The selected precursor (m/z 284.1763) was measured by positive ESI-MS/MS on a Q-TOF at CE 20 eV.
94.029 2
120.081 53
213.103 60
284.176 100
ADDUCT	[M+H]+
CANDIDATE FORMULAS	C17H21N3O (+2.0 ppm), C7H22FN9S (-4.5 ppm), C16H26ClNO (-4.5 ppm), C10H18FN9 (+7.4 ppm), C13H27ClFNO2 (-8.5 ppm); 15 CHNOPSFCl formulas within 10 ppm
FORMULA	C17H21N3O
PRECURSOR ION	C17H22N3O+
FRAGMENTS	213.103 C13H13N2O+, 120.081 C8H10N+
GROUPS	amide; tertiary amine; benzene ring; pyrrolidine
SMILES	N(C(=O)c1cc[nH]c1)c1ccc(CCN2CCCC2)cc1
